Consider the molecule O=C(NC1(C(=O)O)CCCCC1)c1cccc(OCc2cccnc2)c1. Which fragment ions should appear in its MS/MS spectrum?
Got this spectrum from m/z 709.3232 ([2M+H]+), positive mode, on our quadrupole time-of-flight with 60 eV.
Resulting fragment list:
```text
- 92.051=7
- 98.097=23
- 157.062=10
- 212.071=100
- 213.070=12
- 229.099=10
```
CCS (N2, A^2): 255.5
